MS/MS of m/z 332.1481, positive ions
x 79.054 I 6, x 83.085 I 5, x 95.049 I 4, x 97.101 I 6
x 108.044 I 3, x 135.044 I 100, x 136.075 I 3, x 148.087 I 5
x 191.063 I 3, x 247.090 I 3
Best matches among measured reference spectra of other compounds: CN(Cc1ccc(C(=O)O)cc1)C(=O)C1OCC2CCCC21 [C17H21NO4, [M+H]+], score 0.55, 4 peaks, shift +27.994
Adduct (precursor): [M+H]+
What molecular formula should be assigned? C18H21NO5
Suggested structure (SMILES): CC12CCC(C(=O)NCc3ccc4c(c3)OCO4)(OC1=O)C2(C)C
Instrument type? Orbitrap ID-X
CE: 60% (normalized)
